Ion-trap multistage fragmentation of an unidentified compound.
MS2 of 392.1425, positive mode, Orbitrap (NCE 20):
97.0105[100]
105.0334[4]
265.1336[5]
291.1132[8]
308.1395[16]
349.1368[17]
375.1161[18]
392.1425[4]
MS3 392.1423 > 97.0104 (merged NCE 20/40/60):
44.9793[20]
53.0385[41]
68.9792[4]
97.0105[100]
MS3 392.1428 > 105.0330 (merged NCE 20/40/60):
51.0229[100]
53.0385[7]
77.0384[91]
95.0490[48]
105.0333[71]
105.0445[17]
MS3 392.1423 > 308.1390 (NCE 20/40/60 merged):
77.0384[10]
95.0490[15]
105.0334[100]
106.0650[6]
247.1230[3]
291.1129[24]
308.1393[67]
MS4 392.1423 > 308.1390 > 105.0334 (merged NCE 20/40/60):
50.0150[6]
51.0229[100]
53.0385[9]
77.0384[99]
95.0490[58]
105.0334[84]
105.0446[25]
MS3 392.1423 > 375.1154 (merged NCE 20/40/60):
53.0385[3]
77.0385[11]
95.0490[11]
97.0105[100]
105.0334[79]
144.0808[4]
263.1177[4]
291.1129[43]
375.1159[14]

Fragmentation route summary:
C22H22N3O2S+ -(C17H17N3O2)-> C5H5S+
C22H22N3O2S+ -(C15H17N3OS)-> C7H5O+
C22H22N3O2S+ -(C4H4S)-> C18H18N3O2+ -(C11H13N3O)-> C7H5O+
C22H22N3O2S+ -(H3N)-> C22H19N2O2S+
{"adduct": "[M+H]+", "formula": "C22H21N3O2S", "smiles": "O=C(NCc1cccs1)Nc1ccc2c(c1)N(C(=O)c1ccccc1)CCC2"}
